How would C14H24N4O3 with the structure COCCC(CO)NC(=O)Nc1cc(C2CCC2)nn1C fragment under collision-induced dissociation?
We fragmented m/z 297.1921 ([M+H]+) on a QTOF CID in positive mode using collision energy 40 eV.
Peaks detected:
strong (>30%): 124.088 150.067 178.098
medium (5-30%): 152.119
weak (<5%): 109.064
